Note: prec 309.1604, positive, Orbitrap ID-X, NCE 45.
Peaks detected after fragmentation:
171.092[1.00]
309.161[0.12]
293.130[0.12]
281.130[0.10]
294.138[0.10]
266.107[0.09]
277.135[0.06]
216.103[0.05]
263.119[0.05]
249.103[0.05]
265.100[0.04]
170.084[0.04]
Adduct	[M+H]+
Neutral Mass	308.1525
Precursor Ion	C19H21N2O2+
Fragments	294.138 C18H18N2O2+, 293.130 C18H17N2O2+, 281.130 C17H17N2O2+, 266.107 C16H14N2O2+, 171.092 C11H11N2+
Neutral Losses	CH3 (a methyl radical) to 294.138; C2H4 (ethylene) to 281.130
Formula	C19H20N2O2
Rdbe	11
Class	Benzenoids > Benzene and substituted derivatives > Methoxybenzenes
Groups	methoxy, benzene ring, pyridine
Smiles	COc1ccc(C=C2CCCN=C2c2cccnc2)c(OC)c1
Name	Gts-21
